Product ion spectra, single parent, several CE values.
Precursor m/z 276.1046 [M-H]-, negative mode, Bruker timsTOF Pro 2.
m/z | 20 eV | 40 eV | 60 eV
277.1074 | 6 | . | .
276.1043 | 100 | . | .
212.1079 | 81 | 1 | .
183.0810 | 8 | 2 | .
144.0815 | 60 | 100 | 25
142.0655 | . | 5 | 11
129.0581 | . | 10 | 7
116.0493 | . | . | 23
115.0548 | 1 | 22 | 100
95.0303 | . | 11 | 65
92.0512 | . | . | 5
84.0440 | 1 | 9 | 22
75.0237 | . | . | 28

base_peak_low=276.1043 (C15H15FNO3-); base_peak_high=115.0548 (C9H7-)
Deduce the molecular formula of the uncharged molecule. C15H16FNO3. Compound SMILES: O=C(O)C1(C(=O)NCC2(c3ccccc3F)CC2)CC1.
